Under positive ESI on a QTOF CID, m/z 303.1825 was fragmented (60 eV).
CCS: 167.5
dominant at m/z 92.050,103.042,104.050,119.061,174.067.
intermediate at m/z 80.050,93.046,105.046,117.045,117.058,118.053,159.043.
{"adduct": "[M+H]+", "neutral_mass": "302.1743", "precursor_ion": "C16H23N4O2+", "formula": "C16H22N4O2", "rdbe": "8", "groups": "amide, methoxy, piperidine, pyrazole", "smiles": "COCC1CCCN(C(=O)c2cnn(C)c2-n2cccc2)C1"}
